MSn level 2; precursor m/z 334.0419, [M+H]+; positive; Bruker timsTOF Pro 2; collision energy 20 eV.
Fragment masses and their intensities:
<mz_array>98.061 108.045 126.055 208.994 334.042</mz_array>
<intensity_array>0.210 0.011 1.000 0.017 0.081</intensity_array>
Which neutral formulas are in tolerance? C15H12ClN3O2S (+2.2 ppm), C7H17Cl2N7S2 (-5.3 ppm), C12H12FNO7S (+8.3 ppm); 92 CHNOPSFCl formulas within 10 ppm. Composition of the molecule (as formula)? C15H12ClN3O2S. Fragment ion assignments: 98.061 C5H8NO+. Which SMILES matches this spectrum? O=C1CC(c2nc(-c3sc4ccccc4c3Cl)no2)CCN1. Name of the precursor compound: 4-[3-(3-chloro-1-benzothiophen-2-yl)-1,2,4-oxadiazol-5-yl]piperidin-2-one.
